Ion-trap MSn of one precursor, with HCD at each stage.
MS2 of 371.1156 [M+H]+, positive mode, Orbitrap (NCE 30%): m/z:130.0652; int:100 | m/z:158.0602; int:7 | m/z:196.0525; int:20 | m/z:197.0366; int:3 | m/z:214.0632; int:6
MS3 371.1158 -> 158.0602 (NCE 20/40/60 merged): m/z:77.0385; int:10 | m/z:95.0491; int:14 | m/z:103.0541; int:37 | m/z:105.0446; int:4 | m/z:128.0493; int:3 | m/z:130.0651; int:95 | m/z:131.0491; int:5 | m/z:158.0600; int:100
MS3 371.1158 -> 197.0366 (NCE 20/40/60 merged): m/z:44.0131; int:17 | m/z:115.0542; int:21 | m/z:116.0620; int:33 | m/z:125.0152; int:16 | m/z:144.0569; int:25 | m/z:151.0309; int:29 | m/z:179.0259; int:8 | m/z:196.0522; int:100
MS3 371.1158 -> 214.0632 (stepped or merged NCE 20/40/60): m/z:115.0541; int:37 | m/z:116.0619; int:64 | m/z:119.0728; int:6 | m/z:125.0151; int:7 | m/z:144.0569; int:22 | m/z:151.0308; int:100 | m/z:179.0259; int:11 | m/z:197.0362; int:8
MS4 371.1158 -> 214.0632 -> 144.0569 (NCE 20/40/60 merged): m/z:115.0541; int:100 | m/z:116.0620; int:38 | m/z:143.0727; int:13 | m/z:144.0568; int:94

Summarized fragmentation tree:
C20H20ClN2O3+ -(C10H12ClNO2)-> C10H8NO+
C20H20ClN2O3+ -(C10H10N2O)-> C10H10ClO2+
C20H20ClN2O3+ -(C10H7NO)-> C10H13ClNO2+
{"formula": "C20H19ClN2O3", "class": "Amino acids, peptides, and analogues", "smiles": "O=C(O)CC(CNC(=O)Cc1c[nH]c2ccccc12)c1ccc(Cl)cc1"}
